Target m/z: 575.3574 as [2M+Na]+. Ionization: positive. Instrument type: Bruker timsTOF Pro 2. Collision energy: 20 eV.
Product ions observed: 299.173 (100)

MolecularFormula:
C16H24N2O2
Annotate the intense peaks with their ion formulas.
299.173 C16H24N2NaO2+
